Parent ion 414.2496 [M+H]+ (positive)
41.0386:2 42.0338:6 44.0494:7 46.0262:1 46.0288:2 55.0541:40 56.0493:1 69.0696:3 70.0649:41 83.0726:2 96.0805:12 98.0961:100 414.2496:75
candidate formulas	C22H31N5O3 (-0.9 ppm), C14H33ClFN9O2 (-1.6 ppm), C17H31F4N5O2 (+2.3 ppm), C19H37F2NO4S (+2.9 ppm), C19H38ClF2N3S (-4.8 ppm); 27 CHNOPSFCl formulas within 5 ppm
formula	C22H31N5O3
smiles	C1CN(C)CCC1N1CCC(N(C)C(=O)c2ccc3c(=O)n(CC)c(=O)[nH]c3c2)C1
instrument	Orbitrap ID-X, MSn scans merged into one pseudo-MS2
collision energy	stepped or merged NCE 15/20/40/45/60
